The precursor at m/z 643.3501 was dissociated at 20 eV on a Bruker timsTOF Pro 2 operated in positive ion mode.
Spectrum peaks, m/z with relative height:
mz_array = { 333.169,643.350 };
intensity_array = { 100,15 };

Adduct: [2M+Na]+
Formula: C18H22N4O
Fragments: 333.169 C18H22N4NaO+
